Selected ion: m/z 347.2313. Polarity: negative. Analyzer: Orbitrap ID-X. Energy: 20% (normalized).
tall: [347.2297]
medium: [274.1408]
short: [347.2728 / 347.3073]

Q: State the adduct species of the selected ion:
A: [M-H]-
Q: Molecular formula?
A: C16H28N8O
Q: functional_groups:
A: amide, nitrile
Q: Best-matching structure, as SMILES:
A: CCN(CC)C(=O)CN(C#N)c1nc(NC(C)C)nc(NC(C)C)n1
